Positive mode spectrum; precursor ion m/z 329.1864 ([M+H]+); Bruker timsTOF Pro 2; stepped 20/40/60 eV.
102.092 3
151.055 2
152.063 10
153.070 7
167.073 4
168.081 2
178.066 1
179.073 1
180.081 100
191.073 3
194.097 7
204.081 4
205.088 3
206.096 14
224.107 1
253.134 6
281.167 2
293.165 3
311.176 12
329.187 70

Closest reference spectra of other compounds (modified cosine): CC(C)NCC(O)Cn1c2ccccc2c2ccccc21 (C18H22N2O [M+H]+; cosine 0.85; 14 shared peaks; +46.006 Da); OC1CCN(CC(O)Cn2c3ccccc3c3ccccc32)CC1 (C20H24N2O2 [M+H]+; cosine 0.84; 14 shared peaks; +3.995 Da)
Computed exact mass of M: 328.1787
Formulas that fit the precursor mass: C12H24N8OS (-0.8 ppm), C12H30ClN4O2P (-1.1 ppm), C19H24N2O3 (+1.3 ppm), C14H27F3N2OS (-1.5 ppm), C17H29O4P (-3.7 ppm); 37 CHNOPSFCl formulas within 10 ppm
What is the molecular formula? C19H24N2O3
Annotation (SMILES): c12ccccc1n(CC(O)CNCC(C)(O)CO)c1ccccc21
